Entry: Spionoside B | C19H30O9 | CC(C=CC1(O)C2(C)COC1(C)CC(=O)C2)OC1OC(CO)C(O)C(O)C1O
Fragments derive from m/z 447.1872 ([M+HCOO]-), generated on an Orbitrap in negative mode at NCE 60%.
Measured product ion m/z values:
[44.998,100],
[57.034,4],
[59.014,45],
[71.014,22],
[73.029,4],
[85.029,9],
[89.024,8],
[101.024,6],
[113.024,5],
[121.066,3],
[122.037,2],
[124.053,5],
[139.076,31],
[168.079,9],
[179.107,3],
[191.107,15],
[221.118,3]
